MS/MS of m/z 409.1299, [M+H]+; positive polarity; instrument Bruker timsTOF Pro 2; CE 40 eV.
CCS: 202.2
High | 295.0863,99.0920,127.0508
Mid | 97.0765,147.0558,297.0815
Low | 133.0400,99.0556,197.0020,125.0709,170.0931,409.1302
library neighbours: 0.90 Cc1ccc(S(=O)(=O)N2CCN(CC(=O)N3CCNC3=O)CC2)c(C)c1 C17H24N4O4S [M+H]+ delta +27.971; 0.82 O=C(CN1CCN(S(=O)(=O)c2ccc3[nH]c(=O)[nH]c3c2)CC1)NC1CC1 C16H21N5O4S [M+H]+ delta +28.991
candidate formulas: C16H20N6O5S (+2.5 ppm), C22H15F3N4O (+6.9 ppm), C22H23F3S2 (+8.1 ppm); 198 CHNOPSFCl formulas within 10 ppm
formula: C16H20N6O5S
fragments: 295.0863 C12H15N4O3S+, 197.0020 C7H5N2O3S+, 147.0558 C8H7N2O+, 133.0400 C7H5N2O+, 127.0508 C5H7N2O2+, 99.0920 C5H11N2+, 99.0556 C4H7N2O+, 97.0765 C5H9N2+
smiles: c1c(S(=O)(=O)N2CCN(CC(=O)N3CCNC3=O)CC2)ccc2[nH]c(=O)[nH]c12
